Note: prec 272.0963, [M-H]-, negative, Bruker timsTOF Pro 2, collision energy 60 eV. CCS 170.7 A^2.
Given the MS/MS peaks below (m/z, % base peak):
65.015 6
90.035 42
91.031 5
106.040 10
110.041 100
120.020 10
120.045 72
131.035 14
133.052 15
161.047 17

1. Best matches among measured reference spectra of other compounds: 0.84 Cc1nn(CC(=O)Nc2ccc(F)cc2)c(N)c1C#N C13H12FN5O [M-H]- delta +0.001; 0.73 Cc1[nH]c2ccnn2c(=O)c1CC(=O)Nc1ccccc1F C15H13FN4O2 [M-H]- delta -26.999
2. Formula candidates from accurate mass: C13H12FN5O (+3.6 ppm), C9H18ClF2N3O2 (-7.3 ppm), C8H12F5N5 (+8.4 ppm); 26 CHNOPSFCl formulas within 10 ppm
3. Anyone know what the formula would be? C13H12FN5O
4. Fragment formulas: 161.047 C7H5N4O-, 133.052 C6H5N4-, 120.045 C7H6NO-, 110.041 C6H5FN-, 90.035 C6H4N-
5. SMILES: O=C(Cn1nc(C)c(C#N)c1N)Nc1cccc(F)c1
